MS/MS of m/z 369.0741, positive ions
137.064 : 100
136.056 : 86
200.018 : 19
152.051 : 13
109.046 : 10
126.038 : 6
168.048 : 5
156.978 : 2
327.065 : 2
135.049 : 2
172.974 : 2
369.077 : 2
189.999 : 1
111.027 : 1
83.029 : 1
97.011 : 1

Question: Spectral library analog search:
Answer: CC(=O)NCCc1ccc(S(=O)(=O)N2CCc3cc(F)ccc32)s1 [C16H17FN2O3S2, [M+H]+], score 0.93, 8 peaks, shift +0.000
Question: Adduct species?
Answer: [M+H]+
Question: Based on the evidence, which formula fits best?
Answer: C16H17FN2O3S2
Question: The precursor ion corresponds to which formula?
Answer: C16H18FN2O3S2+
Question: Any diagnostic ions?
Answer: 109.046 = fluorobenzyl
Question: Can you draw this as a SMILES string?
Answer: CC(=O)NCCc1ccc(S(=O)(=O)N2CCc3c(F)cccc32)s1
Question: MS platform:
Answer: Bruker timsTOF Pro 2
Question: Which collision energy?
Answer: 20/40/60 eV combined
Question: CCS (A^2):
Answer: 172.5
